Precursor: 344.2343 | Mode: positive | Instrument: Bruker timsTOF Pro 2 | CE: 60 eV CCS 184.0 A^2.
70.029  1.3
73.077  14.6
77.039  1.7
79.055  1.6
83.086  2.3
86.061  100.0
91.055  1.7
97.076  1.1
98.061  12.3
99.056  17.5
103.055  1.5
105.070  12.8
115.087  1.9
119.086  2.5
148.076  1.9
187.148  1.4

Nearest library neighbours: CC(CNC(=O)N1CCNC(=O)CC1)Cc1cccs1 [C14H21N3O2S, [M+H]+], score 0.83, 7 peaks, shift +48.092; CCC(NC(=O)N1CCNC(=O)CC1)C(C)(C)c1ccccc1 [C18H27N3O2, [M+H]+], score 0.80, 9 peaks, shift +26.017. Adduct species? [M+H]+. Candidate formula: C20H29N3O2. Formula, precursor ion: C20H30N3O2+. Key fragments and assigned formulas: 105.070 C8H9+, 99.056 C4H7N2O+, 98.061 C5H8NO+, 86.061 C4H8NO+, 73.077 C3H9N2+. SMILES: c1cc(CCNC(=O)N2CCNC(=O)CC2)ccc1C1CCCCC1.
